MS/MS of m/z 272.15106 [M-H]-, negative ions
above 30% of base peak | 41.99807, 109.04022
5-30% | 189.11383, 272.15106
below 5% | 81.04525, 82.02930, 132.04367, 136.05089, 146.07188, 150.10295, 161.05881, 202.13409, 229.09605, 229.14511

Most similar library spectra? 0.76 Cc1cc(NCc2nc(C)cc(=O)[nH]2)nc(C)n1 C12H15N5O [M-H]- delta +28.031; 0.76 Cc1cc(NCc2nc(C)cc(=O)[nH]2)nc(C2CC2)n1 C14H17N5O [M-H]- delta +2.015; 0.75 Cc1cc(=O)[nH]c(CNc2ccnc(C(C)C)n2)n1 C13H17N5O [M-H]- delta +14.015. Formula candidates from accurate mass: C14H27NS2 (-0.6 ppm), C14H19N5O (-2.3 ppm), C9H19F4N5 (+2.5 ppm), C13H23NO5 (+2.6 ppm), C6H21ClFN9 (-3.3 ppm). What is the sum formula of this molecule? C14H19N5O. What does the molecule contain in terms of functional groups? pyrimidine. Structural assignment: Cc1cc(=O)[nH]c(CNc2cc(CC(C)C)ncn2)n1. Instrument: Orbitrap ID-X. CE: 45% (normalized).
